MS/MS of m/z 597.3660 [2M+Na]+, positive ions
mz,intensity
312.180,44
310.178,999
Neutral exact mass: 287.1885
Which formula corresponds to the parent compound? C18H25NO2
Main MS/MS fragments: 310.178 C18H25NNaO2+
Rings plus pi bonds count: 7
Instrument: Bruker timsTOF Pro 2
CE: 20 eV
CCS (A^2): 247.1
